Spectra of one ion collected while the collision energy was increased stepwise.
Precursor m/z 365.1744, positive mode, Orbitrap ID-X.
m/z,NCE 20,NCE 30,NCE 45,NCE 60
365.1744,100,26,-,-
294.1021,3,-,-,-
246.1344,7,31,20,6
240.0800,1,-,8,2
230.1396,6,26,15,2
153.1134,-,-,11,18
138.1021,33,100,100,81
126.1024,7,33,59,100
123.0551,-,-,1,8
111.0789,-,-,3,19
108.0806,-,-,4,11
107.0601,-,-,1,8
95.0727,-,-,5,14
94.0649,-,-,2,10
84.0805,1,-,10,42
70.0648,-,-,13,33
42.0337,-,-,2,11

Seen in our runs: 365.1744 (C16H25N6O2S+) tops the low-energy scan, 126.1024 (C6H12N3+) tops the high-energy scan.
1. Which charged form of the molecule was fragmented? [M+H]+
2. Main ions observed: 230.1396 C12H16N5+; 153.1134 C7H13N4+; 138.1021 C7H12N3+; 126.1024 C6H12N3+; 111.0789 C5H9N3+; 70.0648 C4H8N+; 42.0337 C2H4N+
3. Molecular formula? C16H24N6O2S
4. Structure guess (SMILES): CC(C)c1nnc(CNc2ccc(S(=O)(=O)N3CCCC3)cn2)n1C
